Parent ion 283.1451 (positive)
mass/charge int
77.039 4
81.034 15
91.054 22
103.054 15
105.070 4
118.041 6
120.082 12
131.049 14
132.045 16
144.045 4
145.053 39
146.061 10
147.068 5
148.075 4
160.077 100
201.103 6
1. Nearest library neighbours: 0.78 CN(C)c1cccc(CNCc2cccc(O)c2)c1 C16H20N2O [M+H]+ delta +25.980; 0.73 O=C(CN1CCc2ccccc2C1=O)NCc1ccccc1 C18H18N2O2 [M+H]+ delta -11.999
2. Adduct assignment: [M+H-H2O]+
3. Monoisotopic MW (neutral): 300.1474
4. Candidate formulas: C12H23F3N2OS (+0.2 ppm), C14H27ClF2S (-2.1 ppm), C17H20N2O3 (+3.3 ppm), C11H21N6O2P (+6.8 ppm); 31 CHNOPSFCl formulas within 10 ppm
5. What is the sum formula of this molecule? C17H20N2O3
6. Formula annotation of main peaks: 160.077 C10H10NO+; 145.053 C9H7NO+; 132.045 C8H6NO+; 131.049 C9H7O+; 120.082 C8H10N+; 103.054 C8H7+; 91.054 C7H7+; 81.034 C5H5O+
7. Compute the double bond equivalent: 9
8. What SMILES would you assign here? O=C(Cc1ccccc1O)N1CCN(Cc2ccco2)CC1
9. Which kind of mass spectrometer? Bruker timsTOF Pro 2
10. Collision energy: 60 eV
11. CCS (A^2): 168.1
